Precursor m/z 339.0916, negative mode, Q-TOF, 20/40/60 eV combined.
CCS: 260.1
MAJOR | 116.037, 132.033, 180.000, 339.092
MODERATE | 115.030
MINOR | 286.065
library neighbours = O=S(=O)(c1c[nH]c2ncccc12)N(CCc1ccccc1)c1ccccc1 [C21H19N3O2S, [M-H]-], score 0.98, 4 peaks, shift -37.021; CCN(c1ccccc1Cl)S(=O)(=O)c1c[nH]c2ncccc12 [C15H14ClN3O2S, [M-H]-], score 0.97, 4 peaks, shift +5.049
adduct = [M-H]-
candidate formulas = C8H20Cl2F2N6O2 (-1.2 ppm), C17H16N4O2S (-1.5 ppm), C11H15F3N4O5 (-1.7 ppm), C10H18F5N2O3P (+4.0 ppm), C14H15ClF2N6 (-7.7 ppm); 88 CHNOPSFCl formulas within 10 ppm
formula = C17H16N4O2S
fragments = 180.000 C7H4N2O2S-; 116.037 C7H4N2-; 115.030 C7H3N2-
groups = aniline nitrogen; nitrile; sulfonamide; benzene ring; pyridine
smiles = Cc1cccc(N(CCC#N)S(=O)(=O)c2c[nH]c3ncccc23)c1
